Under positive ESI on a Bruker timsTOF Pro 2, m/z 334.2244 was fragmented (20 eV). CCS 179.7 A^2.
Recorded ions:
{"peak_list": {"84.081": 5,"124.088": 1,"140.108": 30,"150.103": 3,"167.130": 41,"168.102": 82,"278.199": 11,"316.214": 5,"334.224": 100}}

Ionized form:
[M+H]+
Neutral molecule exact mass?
333.2165
PRECURSOR_FORMULA:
C17H28N5O2+
Dominant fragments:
316.214 C17H26N5O+, 278.199 C14H24N5O+, 168.102 C9H14NO2+, 167.130 C8H15N4+, 140.108 C8H14NO+
Substructure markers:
84.081 = tetrahydropyridinium (piperidine type)
State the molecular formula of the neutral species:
C17H27N5O2
How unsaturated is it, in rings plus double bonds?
7
SMILES:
CCC(=O)N1CCCCC1C(=O)NC(C)c1nnc2n1CCCC2
Any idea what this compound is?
1-propanoyl-N-(1-{5H,6H,7H,8H-[1,2,4]triazolo[4,3-a]pyridin-3-yl}ethyl)piperidine-2-carboxamide
